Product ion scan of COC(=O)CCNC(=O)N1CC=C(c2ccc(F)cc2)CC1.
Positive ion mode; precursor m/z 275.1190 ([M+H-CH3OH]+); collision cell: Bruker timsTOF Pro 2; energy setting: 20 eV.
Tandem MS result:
strong (>30%): 204.083 [C12H11FNO+]
medium (5-30%): 127.050 [C5H7N2O2+] 161.077 [C11H10F+] 233.110 [C13H14FN2O+] 275.119 [C15H16FN2O2+]
weak (<5%): 147.060 [C10H8F+] 175.057 [C11H8FO+]
CCS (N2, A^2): 166.6
